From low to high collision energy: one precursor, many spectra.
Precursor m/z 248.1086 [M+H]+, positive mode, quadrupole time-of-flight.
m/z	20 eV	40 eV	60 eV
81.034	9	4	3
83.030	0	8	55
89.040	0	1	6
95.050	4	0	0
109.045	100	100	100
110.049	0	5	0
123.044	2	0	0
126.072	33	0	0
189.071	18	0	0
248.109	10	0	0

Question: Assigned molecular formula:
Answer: C14H14FNO2
Question: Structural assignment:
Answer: O=C(CCc1ccco1)NCc1ccccc1F
